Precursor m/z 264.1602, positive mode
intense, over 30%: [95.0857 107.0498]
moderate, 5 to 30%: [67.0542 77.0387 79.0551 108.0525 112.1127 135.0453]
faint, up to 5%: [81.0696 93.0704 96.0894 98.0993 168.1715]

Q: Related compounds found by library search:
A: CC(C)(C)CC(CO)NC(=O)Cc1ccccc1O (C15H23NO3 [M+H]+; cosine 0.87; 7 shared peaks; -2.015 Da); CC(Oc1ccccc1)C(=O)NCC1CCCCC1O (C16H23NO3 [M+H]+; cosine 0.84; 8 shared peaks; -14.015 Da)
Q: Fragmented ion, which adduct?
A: [M+H]+
Q: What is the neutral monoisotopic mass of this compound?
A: 263.1521
Q: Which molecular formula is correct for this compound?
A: C15H21NO3
Q: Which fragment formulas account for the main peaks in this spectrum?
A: 135.0453 C8H7O2+; 112.1127 C7H14N+; 107.0498 C7H7O+; 95.0857 C7H11+; 79.0551 C6H7+; 77.0387 C6H5+; 67.0542 C5H7+
Q: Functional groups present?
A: amide, phenol, alcohol, benzene ring
Q: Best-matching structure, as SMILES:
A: O=C(Cc1ccccc1O)NCC1CCCCC1O
Q: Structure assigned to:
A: N-[(2-hydroxycyclohexyl)methyl]-2-(2-hydroxyphenyl)acetamide
Q: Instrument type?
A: Bruker timsTOF Pro 2
Q: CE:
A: 40 eV
Q: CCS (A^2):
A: 162.4
